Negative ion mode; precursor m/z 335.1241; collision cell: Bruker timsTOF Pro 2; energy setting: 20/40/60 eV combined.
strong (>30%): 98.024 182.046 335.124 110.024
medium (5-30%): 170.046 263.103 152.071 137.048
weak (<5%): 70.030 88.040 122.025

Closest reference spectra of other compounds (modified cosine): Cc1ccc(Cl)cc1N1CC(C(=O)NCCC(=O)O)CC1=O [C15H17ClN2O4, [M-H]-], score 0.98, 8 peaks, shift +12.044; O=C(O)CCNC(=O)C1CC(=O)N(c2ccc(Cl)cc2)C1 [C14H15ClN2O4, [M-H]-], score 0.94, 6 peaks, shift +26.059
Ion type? [M-H]-
Proposed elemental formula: C16H20N2O6
Which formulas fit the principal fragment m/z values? 263.103 C13H15N2O4-, 182.046 C8H8NO4-, 170.046 C7H8NO4-, 152.071 C8H10NO2-, 110.024 C5H4NO2-, 98.024 C4H4NO2-
Predicted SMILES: COc1cc(OC)cc(N2CC(C(=O)NCCC(=O)O)CC2=O)c1
